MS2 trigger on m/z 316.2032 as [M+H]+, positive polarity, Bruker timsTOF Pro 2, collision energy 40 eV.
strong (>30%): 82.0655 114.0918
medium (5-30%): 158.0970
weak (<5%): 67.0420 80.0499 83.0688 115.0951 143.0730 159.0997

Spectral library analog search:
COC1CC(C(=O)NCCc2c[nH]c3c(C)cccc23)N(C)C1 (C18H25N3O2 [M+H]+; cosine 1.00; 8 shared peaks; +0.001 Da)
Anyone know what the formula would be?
C18H25N3O2
Formula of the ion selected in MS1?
C18H26N3O2+
Assign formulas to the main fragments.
158.0970 C11H12N+; 114.0918 C6H12NO+; 82.0655 C5H8N+
Connectivity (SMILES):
COC1CC(C(=O)NCCc2c[nH]c3cccc(C)c23)N(C)C1
Any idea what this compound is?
(2S,4S)-4-methoxy-1-methyl-N-[2-(4-methyl-1H-indol-3-yl)ethyl]pyrrolidine-2-carboxamide
